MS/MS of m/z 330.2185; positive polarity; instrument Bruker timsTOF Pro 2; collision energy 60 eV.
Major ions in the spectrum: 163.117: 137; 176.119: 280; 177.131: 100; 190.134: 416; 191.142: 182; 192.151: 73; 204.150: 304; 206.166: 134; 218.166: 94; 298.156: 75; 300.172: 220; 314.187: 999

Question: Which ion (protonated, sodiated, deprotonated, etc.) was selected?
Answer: [M+H]+
Question: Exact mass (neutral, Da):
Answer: 329.2103
Question: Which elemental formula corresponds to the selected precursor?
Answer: C19H28N3O2+
Question: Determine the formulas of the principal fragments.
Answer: 314.187 C18H24N3O2+; 300.172 C17H22N3O2+; 218.166 C13H20N3+; 206.166 C12H20N3+; 204.150 C12H18N3+; 192.151 C11H18N3+; 190.134 C11H16N3+; 176.119 C10H14N3+
Question: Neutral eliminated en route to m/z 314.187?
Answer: CH4
Question: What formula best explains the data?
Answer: C19H27N3O2
Question: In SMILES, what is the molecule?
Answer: CC(C)c1nc(N2CCOC(c3ccco3)C2)cc(C(C)(C)C)n1
